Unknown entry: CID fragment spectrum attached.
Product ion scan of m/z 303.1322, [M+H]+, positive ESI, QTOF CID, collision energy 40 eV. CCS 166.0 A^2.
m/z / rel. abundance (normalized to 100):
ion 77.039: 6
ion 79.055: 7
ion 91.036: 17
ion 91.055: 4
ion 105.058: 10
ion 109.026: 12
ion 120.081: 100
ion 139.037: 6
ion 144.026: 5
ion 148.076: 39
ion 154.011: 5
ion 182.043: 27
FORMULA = C14H17F3N2O2
SMILES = CN(C)c1cccc(C(=O)N2CCC(O)(C(F)(F)F)C2)c1
